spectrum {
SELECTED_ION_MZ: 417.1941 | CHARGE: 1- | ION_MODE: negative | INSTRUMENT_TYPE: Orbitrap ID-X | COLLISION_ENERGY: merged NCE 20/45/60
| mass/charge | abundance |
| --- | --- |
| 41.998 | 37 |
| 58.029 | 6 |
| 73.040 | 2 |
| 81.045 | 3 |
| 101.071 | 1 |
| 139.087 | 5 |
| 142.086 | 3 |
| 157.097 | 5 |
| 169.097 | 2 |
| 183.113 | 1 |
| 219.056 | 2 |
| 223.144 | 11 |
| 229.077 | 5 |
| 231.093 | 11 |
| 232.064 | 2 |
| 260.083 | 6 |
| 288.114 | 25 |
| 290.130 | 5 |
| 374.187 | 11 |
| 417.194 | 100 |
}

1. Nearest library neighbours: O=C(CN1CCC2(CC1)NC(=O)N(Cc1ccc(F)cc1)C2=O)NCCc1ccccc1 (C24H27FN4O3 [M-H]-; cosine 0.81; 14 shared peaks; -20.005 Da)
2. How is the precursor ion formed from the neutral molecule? [M-H]-
3. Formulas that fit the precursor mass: C21H27FN4O4 (-0.6 ppm), C24H26N4O3 (+2.1 ppm), C20H34O7S (-2.7 ppm), C14H32F2N6O2S2 (+4.2 ppm); 62 CHNOPSFCl formulas within 5 ppm
4. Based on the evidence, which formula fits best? C21H27FN4O4
5. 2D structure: O=C(CN1CCC2(CC1)NC(=O)N(Cc1ccc(F)cc1)C2=O)NCC1CCCO1
